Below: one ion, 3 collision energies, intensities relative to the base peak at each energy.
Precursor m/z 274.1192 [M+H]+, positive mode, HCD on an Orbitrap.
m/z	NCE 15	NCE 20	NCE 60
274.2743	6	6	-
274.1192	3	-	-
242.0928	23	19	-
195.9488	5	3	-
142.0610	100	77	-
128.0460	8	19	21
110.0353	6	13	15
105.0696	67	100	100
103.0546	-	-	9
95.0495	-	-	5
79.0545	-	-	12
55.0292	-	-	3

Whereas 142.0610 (C5H8N3O2+) is the most intense fragment under gentle conditions, 105.0696 (C8H9+) prevails under harsh ones.
- Note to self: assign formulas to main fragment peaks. 242.0928 C13H12N3O2+; 142.0610 C5H8N3O2+; 128.0460 C4H6N3O2+; 110.0353 C4H4N3O+; 105.0696 C8H9+; 79.0545 C6H7+
- What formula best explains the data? C14H15N3O3
- Candidate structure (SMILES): COC(=O)c1[nH]ncc1NC(=O)C(C)c1ccccc1
